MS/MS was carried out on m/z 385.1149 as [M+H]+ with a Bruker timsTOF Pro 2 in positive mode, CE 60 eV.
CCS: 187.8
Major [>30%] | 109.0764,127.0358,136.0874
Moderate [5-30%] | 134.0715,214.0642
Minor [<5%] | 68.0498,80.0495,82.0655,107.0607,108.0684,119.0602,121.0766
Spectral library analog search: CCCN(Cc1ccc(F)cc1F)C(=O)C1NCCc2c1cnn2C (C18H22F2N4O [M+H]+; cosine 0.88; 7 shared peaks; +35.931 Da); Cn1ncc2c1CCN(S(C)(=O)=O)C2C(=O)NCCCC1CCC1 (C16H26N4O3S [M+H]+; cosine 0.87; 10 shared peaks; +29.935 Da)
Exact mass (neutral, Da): 384.1068
Elemental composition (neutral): C16H18F2N4O3S
What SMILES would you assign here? Cn1ncc2c1CCN(S(C)(=O)=O)C2C(=O)NCc1cccc(F)c1F
